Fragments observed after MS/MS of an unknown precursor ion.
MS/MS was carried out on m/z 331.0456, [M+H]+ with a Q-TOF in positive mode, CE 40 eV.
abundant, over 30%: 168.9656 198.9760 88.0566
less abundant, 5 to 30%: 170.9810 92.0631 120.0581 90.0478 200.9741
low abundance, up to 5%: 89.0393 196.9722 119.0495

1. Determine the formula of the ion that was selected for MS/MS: C13H17BrFN2O2+
2. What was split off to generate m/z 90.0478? C9H10BrN2O
3. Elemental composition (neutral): C13H16BrFN2O2
4. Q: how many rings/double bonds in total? 6
5. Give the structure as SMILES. COc1ccc(Br)cc1CNC(=O)C1CC(F)CN1
